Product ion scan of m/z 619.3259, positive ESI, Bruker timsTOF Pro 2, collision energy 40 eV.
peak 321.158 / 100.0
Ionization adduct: [2M+Na]+
Empirical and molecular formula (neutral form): C18H22N2O2
Proposed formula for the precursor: C36H44N4NaO4+
Calc. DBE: 9
